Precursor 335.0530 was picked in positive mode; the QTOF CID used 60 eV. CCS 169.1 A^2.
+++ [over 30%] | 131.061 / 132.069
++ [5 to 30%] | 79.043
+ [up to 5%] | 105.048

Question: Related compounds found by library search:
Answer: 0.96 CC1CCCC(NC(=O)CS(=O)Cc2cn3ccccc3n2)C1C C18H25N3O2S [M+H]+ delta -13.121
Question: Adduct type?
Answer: [M+H]+
Question: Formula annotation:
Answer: C15H14N2O3S2
Question: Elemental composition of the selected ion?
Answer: C15H15N2O3S2+
Question: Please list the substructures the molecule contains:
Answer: sulfone; benzene ring; pyridine; imidazole
Question: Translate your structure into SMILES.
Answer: c1c(CS(=O)c2ccc(S(C)(=O)=O)cc2)nc2ccccn12
